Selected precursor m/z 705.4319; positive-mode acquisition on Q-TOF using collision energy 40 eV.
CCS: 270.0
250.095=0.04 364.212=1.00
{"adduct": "[2M+Na]+", "neutral_mass": "341.2216", "formula": "C19H27N5O", "groups": "tertiary amine, urea, benzene ring, piperazine, pyrazole", "smiles": "CCN1CCN(C(=O)NC(C)c2cnn(Cc3ccccc3)c2)CC1"}
